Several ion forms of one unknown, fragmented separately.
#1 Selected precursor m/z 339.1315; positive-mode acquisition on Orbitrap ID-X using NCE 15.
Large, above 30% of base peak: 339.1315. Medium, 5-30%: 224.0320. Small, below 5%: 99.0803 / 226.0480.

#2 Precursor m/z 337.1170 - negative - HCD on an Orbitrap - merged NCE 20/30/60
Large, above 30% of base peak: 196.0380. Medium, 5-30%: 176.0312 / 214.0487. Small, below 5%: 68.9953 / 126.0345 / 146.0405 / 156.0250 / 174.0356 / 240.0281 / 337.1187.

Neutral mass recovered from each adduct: 338.1242 from 339.1315 as [M+H]+, 338.1243 from 337.1170 as [M-H]-.
Q: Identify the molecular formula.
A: C17H17F3N2O2
Q: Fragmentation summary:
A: from the [M-H]- precursor, 196.0380 C10H5F3N-, 176.0312 C10H4F2N-, 68.9953 CF3-
Q: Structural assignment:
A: O=C(NCC1CCCOC1)c1cnc2ccccc2c1C(F)(F)F
